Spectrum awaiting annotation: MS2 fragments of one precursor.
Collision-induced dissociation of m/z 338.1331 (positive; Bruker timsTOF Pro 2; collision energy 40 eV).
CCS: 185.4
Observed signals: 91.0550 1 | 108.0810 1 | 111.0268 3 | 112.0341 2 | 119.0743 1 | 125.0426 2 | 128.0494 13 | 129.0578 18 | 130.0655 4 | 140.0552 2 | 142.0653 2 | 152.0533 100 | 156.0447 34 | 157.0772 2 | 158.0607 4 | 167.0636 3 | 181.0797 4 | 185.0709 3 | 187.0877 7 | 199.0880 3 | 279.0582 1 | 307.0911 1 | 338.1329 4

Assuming [M+H]+, what neutral mass results? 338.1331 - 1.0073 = 337.1258 Da.
Taking C19H19N3OS from the 59 candidates at 10 ppm (+2.8 ppm error, RDBE 12).
Key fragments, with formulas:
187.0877 C11H11N2O+, loss of C8H9NS
181.0797 C9H13N2S+, loss of C10H7NO
156.0447 C10H6NO+, loss of C9H14N2S
152.0533 C8H10NS+, loss of C11H10N2O
130.0655 C9H8N+, loss of C10H12N2OS
129.0578 C9H7N+, loss of C10H13N2OS
128.0494 C9H6N+, loss of C10H14N2OS
For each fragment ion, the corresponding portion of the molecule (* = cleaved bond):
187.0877 *N(C)C(=O)c1ccc2ncccc2c1
181.0797 *N(C)Cc1nc2c(s1)CCCC2
156.0447 *C(=O)c1ccc2ncccc2c1
152.0533 *Cc1nc2c(s1)CCCC2
Output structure CN(Cc1nc2c(s1)CCCC2)C(=O)c1ccc2ncccc2c1, formula C19H19N3OS.
